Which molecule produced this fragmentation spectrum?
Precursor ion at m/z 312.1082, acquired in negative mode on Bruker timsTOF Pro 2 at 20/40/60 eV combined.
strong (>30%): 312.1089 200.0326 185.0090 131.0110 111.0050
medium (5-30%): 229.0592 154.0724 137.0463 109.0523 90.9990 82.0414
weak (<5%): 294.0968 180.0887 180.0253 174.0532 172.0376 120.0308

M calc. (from [M-H]-): 312.1082 + 1.0073 = 313.1155 Da
Exam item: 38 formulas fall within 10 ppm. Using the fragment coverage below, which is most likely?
C13H14F3N5O +1.4 ppm, 100%
C10H21ClFN5OS +4.9 ppm, 90%
C9H21FN5O2PS +5.5 ppm, 97%
C13H14F3N5O was retained as the molecular formula: +1.4 ppm, RDBE 8, best fragment agreement.
With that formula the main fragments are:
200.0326 C9H5F3NO-, loss of C4H8N4
185.0090 C8H2F3NO-, loss of C5H11N4
137.0463 C5H5N4O-, loss of C8H8F3N
131.0110 C6H2F3-, loss of C7H11N5O
111.0050 C6HF2-, loss of C7H12FN5O
109.0523 C4H5N4-, loss of C9H8F3NO
82.0414 C3H4N3-, loss of C10H9F3N2O
Matched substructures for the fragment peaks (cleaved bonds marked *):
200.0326 *C(=O)NC(C)c1cc(F)c(F)c(F)c1
185.0090 *C(=O)NC(*)c1cc(F)c(F)c(F)c1
137.0463 *C(=O)NCc1ncnn1C
131.0110 *c1cc(F)c(F)c(F)c1
Output: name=3-[(1-methyl-1H-1,2,4-triazol-5-yl)methyl]-1-[1-(3,4,5-trifluorophenyl)ethyl]urea; formula=C13H14F3N5O; smiles=CC(NC(=O)NCc1ncnn1C)c1cc(F)c(F)c(F)c1
